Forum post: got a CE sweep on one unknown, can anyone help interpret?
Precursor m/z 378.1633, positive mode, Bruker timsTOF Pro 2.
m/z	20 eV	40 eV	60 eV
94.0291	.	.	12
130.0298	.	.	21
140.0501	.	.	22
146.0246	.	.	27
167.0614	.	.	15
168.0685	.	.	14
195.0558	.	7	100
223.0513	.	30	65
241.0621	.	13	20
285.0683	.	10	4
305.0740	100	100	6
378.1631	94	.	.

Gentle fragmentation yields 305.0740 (C15H11F2N2O3+) as the main ion, while stronger fragmentation makes 195.0558 (C12H7N2O+) the main ion.
Q: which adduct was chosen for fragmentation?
[M+H]+
What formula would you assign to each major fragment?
305.0740 C15H11F2N2O3+; 285.0683 C15H10FN2O3+; 241.0621 C13H9N2O3+; 195.0558 C12H7N2O+; 168.0685 C11H8N2+; 167.0614 C8H8FN2O+; 140.0501 C7H7FNO+; 94.0291 C5H4NO+
Identify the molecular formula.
C19H21F2N3O3
Elucidated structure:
CC(C)(C)NC(=O)c1ccccc1NC(=O)c1ccnc(OCC(F)F)c1
Putative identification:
N-[2-(tert-butylcarbamoyl)phenyl]-2-(2,2-difluoroethoxy)pyridine-4-carboxamide
